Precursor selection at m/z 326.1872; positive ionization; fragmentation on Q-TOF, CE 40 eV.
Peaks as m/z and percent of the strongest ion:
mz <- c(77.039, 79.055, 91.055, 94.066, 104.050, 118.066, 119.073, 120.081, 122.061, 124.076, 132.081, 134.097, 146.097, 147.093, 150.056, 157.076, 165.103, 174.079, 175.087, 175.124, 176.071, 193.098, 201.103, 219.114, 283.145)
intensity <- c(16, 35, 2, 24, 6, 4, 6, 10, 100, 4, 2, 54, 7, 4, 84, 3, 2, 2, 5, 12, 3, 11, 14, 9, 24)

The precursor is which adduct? [M+H]+
Mass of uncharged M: 325.1790
PRECURSOR_FORMULA: C19H24N3O2+
Which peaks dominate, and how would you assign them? 150.056 C8H8NO2+; 134.097 C9H12N+; 122.061 C7H8NO+; 94.066 C6H8N+; 79.055 C6H7+
Q: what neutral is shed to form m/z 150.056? C11H16N2
Motif-indicating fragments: 77.039 = phenyl
Which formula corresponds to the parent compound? C19H23N3O2
Structural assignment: CCc1cc(C(=O)N2CCN(c3cccc(C)c3)CC2)cc(=O)[nH]1
